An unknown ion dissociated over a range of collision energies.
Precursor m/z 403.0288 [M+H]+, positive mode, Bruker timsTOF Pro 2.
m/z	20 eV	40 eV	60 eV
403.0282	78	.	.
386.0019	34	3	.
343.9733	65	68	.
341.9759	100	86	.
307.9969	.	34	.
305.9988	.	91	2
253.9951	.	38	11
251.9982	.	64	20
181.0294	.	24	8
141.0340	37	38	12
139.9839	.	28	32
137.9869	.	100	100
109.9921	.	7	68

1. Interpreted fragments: 386.0019 C16H14Cl2NO4S+, 341.9759 C14H10Cl2NO3S+, 305.9988 C14H9ClNO3S+
2. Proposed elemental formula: C16H16Cl2N2O4S
3. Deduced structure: Cc1ccc(NS(=O)(=O)c2cc(C(=O)NCCO)ccc2Cl)cc1Cl
